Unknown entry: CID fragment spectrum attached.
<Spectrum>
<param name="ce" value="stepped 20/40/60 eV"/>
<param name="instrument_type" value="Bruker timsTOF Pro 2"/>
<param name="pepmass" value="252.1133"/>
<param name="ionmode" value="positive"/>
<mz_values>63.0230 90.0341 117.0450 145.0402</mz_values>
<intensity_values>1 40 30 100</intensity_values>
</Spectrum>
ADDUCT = [M+H]+
FRAGMENTS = 145.0402 C8H5N2O+, 117.0450 C7H5N2+, 90.0341 C6H4N+
FORMULA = C15H13N3O
GROUPS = amide; benzene ring; pyrazole
SMILES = CN(C(=O)c1cccc2cn[nH]c12)c1ccccc1
NAME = N-methyl-N-phenyl-1H-indazole-7-carboxamide
